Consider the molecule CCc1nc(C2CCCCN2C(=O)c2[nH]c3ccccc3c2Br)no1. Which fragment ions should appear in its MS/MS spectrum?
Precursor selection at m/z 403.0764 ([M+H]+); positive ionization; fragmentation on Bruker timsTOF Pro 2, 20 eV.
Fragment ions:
small peaks: 152.083, 225.103
mid-size peaks: 84.082, 208.108, 221.956, 403.078
big peaks: 182.129, 305.029
Ion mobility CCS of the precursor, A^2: 183.4
